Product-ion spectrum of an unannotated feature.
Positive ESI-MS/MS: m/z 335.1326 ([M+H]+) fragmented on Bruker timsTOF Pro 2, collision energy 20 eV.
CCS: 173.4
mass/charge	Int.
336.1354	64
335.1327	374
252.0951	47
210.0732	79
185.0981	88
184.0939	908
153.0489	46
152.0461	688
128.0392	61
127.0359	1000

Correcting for [M+H]+, the parent compound comes out at 335.1326 - 1.0073 = 334.1253 Da.
Formula: C16H16F2N4O2, +3.6 ppm, RDBE 10 (one of 65 candidates at 10 ppm).
Proposed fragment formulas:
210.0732 C11H10F2NO+, loss of C5H7N3O
184.0939 C10H12F2N+, loss of C6H5N3O2
152.0461 C6H6N3O2+, loss of C10H11F2N
127.0359 C7H5F2+, loss of C9H12N4O2
Output: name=1-cyclopropyl-1-[(2,6-difluorophenyl)methyl]-3-(4-methyl-3-oxo-3,4-dihydropyrazin-2-yl)urea; formula=C16H16F2N4O2; smiles=Cn1ccnc(NC(=O)N(Cc2c(F)cccc2F)C2CC2)c1=O
